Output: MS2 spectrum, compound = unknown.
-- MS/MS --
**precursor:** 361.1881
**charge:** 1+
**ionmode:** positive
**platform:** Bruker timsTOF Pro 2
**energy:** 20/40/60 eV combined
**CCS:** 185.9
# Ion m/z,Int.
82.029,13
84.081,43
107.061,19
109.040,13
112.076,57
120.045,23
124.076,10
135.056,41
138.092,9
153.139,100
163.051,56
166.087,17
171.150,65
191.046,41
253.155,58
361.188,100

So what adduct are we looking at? [M+H]+
Empirical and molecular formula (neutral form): C18H24N4O4
RDBE: 9
Which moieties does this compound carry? amide; piperidine; furan
In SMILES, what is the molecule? CCCNC(=O)C1CCCN(C(=O)CCc2nc(-c3ccoc3)no2)C1
